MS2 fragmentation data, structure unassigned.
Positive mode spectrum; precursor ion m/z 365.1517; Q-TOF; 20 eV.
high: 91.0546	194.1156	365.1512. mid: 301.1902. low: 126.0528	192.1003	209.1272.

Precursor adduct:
[M+H]+
Formula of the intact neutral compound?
C16H23F3N2O2S
Which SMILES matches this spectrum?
CC(NS(=O)(=O)Cc1ccccc1)C1CCN(CC(F)(F)F)CC1
